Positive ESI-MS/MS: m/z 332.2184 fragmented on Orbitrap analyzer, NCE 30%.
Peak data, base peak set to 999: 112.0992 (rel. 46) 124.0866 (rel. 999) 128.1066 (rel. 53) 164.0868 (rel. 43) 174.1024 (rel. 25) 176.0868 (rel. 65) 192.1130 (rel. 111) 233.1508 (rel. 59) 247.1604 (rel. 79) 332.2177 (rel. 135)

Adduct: [M+H]+
Formula: C16H25N7O
Rdbe: 8
Smiles: CCn1nc(C)c(CNCC2CCC(c3nc(C4CC4)n[nH]3)O2)n1
